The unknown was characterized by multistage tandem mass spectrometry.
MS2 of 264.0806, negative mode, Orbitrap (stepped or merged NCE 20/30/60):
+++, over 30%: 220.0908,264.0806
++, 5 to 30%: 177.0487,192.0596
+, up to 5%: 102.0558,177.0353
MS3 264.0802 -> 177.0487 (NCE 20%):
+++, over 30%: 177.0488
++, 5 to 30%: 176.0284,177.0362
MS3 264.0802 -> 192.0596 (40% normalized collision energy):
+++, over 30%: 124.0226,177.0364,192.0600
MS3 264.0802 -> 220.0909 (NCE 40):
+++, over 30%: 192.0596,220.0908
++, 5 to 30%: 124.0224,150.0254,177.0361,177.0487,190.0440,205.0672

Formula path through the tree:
C12H14N3O2S- -(C3H5NO2)-> C9H9N2S-
C12H14N3O2S- -(C3H4O2)-> C9H10N3S-
C12H14N3O2S- -(CO2)-> C11H14N3S-
Question: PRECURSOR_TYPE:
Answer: [M-H]-
Question: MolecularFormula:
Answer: C12H15N3O2S
Question: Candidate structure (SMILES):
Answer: CC(Nc1nc(C)nc2sc(C)c(C)c12)C(=O)O
